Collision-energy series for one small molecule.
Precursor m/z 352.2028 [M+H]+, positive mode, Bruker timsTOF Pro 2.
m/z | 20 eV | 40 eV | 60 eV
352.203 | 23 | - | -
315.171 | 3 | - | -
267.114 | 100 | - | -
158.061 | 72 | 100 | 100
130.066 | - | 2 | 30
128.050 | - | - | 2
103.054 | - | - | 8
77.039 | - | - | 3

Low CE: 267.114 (C16H15N2O2+) most intense. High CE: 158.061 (C10H8NO+) most intense.
1. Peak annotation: 267.114 C16H15N2O2+; 158.061 C10H8NO+; 130.066 C9H8N+
2. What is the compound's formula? C21H25N3O2
3. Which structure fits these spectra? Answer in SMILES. Cn1cc(C(=O)NCC(c2ccco2)N2CCCCC2)c2ccccc21
4. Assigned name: N-[2-(furan-2-yl)-2-(piperidin-1-yl)ethyl]-1-methyl-1H-indole-3-carboxamide
